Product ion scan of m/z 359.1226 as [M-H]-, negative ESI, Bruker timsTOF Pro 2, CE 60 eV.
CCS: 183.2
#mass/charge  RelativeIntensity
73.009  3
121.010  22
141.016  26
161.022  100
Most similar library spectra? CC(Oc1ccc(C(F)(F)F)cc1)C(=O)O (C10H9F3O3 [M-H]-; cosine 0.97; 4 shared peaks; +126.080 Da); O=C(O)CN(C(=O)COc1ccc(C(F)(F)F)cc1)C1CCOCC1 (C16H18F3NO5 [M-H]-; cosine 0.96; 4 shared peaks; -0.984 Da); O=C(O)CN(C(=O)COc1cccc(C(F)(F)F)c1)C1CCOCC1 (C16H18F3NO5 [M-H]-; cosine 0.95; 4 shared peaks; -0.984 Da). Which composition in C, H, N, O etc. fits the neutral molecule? C16H19F3N2O4. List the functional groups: carboxylic acid; amide; tertiary amine; benzene ring; pyrrolidine; trifluoromethyl. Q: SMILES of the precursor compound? C1(C(=O)O)CCCN1CC(=O)NCCOc1ccc(C(F)(F)F)cc1.
